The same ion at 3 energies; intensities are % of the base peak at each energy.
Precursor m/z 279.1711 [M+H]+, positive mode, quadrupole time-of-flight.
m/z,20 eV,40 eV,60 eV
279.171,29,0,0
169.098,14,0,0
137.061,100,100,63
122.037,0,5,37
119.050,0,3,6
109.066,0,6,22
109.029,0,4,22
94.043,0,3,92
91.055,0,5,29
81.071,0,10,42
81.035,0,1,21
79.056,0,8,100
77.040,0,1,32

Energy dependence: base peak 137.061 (C8H9O2+) at low CE -> 79.056 (C6H7+) at high CE.
{"fragments": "169.098 C8H13N2O2+; 137.061 C8H9O2+; 122.037 C7H6O2+; 109.066 C7H9O+; 109.029 C6H5O2+; 94.043 C6H6O+; 91.055 C7H7+; 81.071 C6H9+", "formula": "C15H22N2O3", "smiles": "CC(C)c1occc1C(=O)N1CCC(C(=O)N(C)C)C1", "name": "N,N-dimethyl-1-[2-(propan-2-yl)furan-3-carbonyl]pyrrolidine-3-carboxamide"}
